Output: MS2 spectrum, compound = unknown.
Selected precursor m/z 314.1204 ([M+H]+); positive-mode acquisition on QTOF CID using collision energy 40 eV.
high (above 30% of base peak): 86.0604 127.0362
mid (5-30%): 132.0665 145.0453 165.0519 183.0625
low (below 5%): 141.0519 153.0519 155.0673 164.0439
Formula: C15H17F2NO4
Smiles: O=C(O)C1CN(C(=O)CCCc2ccc(F)c(F)c2)CCO1
